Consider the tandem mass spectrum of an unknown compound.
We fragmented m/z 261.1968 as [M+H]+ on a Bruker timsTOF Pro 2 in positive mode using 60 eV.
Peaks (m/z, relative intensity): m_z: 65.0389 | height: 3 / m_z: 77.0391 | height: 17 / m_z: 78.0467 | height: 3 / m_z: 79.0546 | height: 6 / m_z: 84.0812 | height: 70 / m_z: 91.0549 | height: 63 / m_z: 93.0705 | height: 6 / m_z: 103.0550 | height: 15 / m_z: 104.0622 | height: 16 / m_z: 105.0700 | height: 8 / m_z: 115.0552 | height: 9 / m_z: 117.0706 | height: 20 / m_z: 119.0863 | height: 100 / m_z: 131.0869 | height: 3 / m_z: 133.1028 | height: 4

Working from [M+H]+: M = 261.1968 - 1.0073 = 260.1895 Da.
Formula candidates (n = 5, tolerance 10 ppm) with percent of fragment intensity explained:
C13H25FN2O2 -1.9 ppm, 20%
C16H24N2O +2.5 ppm, 100%
C9H21FN8 +8.5 ppm, 32%
Going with C16H24N2O here - most fragments fit it, +2.5 ppm off, RDBE 6.
Key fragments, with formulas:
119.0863 C9H11+, loss of C7H14N2O
117.0706 C9H9+, loss of C7H16N2O
115.0552 C9H7+, loss of C7H18N2O
105.0700 C8H9+, loss of C8H16N2O
104.0622 C8H8+, loss of C8H17N2O
103.0550 C8H7+, loss of C8H18N2O
91.0549 C7H7+, loss of C9H18N2O; benzyl/tropylium
84.0812 C5H10N+, loss of C11H15NO; tetrahydropyridinium (piperidine type)
77.0391 C6H5+, loss of C10H20N2O; phenyl
Here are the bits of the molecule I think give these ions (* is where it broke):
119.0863 *Cc1ccc(C)cc1C
117.0706 *Cc1ccc(C)cc1C
105.0700 *c1ccc(C)cc1C
104.0622 *c1ccc(C)cc1C
Final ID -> Cc1ccc(CCC(=O)NC2CCCNC2)c(C)c1 | C16H24N2O
